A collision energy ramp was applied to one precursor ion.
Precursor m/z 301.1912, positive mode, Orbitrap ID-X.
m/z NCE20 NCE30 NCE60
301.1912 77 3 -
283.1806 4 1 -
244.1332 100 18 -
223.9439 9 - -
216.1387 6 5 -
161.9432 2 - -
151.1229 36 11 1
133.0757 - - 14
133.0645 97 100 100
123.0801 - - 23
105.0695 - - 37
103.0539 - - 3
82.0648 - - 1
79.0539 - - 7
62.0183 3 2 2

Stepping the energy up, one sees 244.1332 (C15H18NO2+) lose its lead to 133.0645 (C9H9O+).
adduct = [M+H]+
fragments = 244.1332 C15H18NO2+, 151.1229 C9H15N2+, 133.0757 C8H9N2+, 133.0645 C9H9O+, 123.0801 C8H11O+, 105.0695 C8H9+
formula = C18H24N2O2
smiles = C1C(C(=O)NC2CC2)CCCN1C(=O)c1cc(C)cc(C)c1
